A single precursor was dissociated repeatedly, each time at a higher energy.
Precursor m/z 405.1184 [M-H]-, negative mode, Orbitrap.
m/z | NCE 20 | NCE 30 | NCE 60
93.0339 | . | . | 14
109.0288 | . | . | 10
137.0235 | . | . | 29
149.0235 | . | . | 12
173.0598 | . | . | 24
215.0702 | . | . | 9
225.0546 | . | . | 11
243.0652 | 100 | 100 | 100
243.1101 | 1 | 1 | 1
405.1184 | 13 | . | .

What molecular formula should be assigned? C20H22O9. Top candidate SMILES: OCC1OC(Oc2c(O)cc(O)cc2C=Cc2ccc(O)cc2)C(O)C(O)C1O.
